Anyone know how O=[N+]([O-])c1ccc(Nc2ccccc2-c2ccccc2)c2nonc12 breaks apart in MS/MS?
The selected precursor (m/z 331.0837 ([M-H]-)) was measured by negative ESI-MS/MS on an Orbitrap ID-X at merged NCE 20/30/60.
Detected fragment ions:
41.9983 -- 6
45.9931 -- 5 (NO2-)
50.0034 -- 6
64.0191 -- 6
89.0144 -- 4 (C5HN2-)
116.0251 -- 100 (C6H2N3-)
119.0248 -- 8 (C6H3N2O-)
162.0180 -- 12 (C6H2N4O2-)
193.0766 -- 13
208.0511 -- 34 (C12H6N3O-)
256.0874 -- 7 (C17H10N3-)
271.0867 -- 4 (C18H11N2O-)
284.0819 -- 60 (C18H10N3O-)
285.0897 -- 42 (C18H11N3O-)
301.0845 -- 4 (C18H11N3O2-)
331.0825 -- 65 (C18H11N4O3-)
